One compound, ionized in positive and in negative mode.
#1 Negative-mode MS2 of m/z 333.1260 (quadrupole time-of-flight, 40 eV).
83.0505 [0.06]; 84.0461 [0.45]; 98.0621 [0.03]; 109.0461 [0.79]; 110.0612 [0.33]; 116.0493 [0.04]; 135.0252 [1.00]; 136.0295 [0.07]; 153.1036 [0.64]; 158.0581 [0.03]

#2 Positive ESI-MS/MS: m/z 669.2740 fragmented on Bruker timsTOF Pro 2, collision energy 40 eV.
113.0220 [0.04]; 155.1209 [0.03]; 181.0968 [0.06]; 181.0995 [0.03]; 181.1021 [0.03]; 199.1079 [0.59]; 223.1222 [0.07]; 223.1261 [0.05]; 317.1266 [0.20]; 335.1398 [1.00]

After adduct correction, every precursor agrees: 334.1333 from 333.1260 as [M-H]-; 334.1334 from 669.2740 as [2M+H]+.
1. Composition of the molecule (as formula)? C17H19FN2O4
2. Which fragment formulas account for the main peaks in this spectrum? from the [2M+H]+ precursor, 335.1398 C17H20FN2O4+, 223.1222 C15H15N2+, 199.1079 C9H15N2O3+, 181.0968 C9H13N2O2+, 113.0220 C5H5O3+
3. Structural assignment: O=C(Cc1ccccc1F)N1CCN(C(=O)C2(C(=O)O)CC2)CC1
4. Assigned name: 1-{4-[2-(2-fluorophenyl)acetyl]piperazine-1-carbonyl}cyclopropane-1-carboxylic acid
